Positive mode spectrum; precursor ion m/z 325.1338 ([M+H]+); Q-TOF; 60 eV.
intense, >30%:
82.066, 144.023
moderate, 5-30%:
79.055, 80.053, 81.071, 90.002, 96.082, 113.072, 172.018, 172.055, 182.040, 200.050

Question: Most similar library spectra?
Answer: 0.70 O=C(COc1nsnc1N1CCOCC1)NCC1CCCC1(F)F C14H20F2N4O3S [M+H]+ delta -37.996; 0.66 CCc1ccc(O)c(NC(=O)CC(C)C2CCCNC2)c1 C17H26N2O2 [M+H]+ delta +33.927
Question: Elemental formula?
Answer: C14H20N4O3S
Question: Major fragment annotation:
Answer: 200.050 C7H10N3O2S+; 182.040 C7H8N3OS+; 172.055 C6H10N3OS+; 144.023 C4H6N3OS+; 96.082 C6H10N+; 82.066 C5H8N+; 81.071 C6H9+; 79.055 C6H7+
Question: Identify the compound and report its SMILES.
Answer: O=C(COc1nsnc1N1CCOCC1)N1CCC2CC2C1
